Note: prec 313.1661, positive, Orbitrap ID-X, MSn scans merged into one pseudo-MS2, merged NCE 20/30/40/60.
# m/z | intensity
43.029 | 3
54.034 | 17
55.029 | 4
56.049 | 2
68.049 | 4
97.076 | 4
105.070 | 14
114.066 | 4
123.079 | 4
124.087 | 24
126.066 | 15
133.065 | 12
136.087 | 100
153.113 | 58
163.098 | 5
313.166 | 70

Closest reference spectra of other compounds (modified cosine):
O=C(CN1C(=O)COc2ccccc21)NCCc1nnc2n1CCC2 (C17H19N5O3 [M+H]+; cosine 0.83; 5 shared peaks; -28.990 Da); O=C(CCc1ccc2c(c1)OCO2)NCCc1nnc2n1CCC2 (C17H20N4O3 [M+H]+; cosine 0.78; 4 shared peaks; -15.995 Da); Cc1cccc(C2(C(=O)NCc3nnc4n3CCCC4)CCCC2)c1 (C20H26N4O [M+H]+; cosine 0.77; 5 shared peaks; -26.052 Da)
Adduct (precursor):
[M+H]+
Molecular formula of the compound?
C17H20N4O2
Can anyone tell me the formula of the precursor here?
C17H21N4O2+
Precursor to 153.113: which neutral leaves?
C10H8O2
Structural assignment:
C1CC(C(=O)NCCc2nnc3n2CCC3)c2ccccc2O1
